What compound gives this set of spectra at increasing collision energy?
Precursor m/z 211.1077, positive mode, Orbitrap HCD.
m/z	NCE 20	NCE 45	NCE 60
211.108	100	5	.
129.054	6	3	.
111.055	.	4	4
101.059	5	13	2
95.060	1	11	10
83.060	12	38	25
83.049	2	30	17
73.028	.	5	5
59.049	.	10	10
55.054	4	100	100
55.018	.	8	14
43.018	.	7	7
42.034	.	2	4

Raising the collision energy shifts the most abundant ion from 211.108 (C10H15N2O3+) to 55.054 (C4H7+).
{"adduct": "[M+H]+", "formula": "C10H14N2O3", "smiles": "Cn1cc(C2OCCCC2C(=O)O)cn1"}
